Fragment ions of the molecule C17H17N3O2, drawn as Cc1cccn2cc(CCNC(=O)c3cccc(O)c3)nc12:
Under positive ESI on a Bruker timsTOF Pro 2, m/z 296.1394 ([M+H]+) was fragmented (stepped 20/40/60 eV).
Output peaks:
High (>30%): m/z 159.093 [C10H11N2+]; 296.140 [C17H18N3O2+]
Mid (5-30%): m/z 92.050 [C6H6N+]; 93.034 [C6H5O+]; 121.029 [C7H5O2+]
Low (<5%): m/z 65.039 [C5H5+]; 144.069 [C9H8N2+]; 147.092 [C9H11N2+]
